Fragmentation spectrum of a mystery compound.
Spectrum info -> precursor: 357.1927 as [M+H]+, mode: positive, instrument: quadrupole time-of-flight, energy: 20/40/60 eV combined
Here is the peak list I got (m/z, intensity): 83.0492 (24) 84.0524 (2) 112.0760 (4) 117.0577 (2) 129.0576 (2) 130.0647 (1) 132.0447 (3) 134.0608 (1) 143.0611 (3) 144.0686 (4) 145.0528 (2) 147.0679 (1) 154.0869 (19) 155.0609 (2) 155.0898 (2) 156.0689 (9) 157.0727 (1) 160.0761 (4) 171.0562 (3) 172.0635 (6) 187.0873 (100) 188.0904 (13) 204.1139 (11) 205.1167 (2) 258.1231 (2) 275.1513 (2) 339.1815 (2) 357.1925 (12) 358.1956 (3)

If [M+H]+ is correct, the neutral compound is 357.1927 - 1.0073 = 356.1854 Da.
Within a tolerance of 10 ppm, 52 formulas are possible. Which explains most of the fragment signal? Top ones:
C19H24N4O3 +1.6 ppm, 95%
C13H25N8O2P +4.5 ppm, 94%
C12H21FN10O2 +6.0 ppm, 94%
Taking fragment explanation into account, C19H24N4O3 ranks highest (+1.6 ppm; RDBE 10).
Subformula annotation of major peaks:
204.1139 C11H14N3O+, loss of C8H11NO2
187.0873 C11H11N2O+, loss of C8H14N2O2
172.0635 C10H8N2O+, loss of C9H17N2O2
156.0689 C10H8N2+, loss of C9H17N2O3
154.0869 C8H12NO2+, loss of C11H13N3O
144.0686 C9H8N2+, loss of C10H17N2O3
83.0492 C5H7O+, loss of C14H18N4O2
Note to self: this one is COc1ccc(-n2ccc(CNC(=O)CCNC(=O)C3CC3C)n2)cc1, C19H24N4O3.
